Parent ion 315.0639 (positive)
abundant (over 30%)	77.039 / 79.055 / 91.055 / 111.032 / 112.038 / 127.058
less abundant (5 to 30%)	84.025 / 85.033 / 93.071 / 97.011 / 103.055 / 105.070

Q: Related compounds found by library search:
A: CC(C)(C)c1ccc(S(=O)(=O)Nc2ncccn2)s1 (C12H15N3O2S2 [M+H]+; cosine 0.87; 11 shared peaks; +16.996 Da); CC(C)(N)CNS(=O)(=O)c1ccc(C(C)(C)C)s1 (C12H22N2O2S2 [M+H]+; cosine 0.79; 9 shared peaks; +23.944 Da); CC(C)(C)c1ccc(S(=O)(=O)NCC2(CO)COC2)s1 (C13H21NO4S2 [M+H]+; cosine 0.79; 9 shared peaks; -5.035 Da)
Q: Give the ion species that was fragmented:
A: [M+H]+
Q: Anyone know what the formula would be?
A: C13H15FN2O2S2
Q: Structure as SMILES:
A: CC(C)(C)c1ccc(S(=O)(=O)Nc2ccncc2F)s1
Q: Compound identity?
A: 5-tert-butyl-N-(3-fluoropyridin-4-yl)thiophene-2-sulfonamide
Q: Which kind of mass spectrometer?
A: Bruker timsTOF Pro 2
Q: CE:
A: 60 eV
Q: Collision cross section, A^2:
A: 175.6
